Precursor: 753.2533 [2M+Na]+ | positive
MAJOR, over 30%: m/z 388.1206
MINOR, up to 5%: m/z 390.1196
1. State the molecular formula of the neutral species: C19H19N5OS
2. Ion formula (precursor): C38H38N10NaO2S2+
3. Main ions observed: 388.1206 C19H19N5NaOS+
4. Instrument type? Bruker timsTOF Pro 2
5. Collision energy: stepped 20/40/60 eV
6. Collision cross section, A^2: 282.4
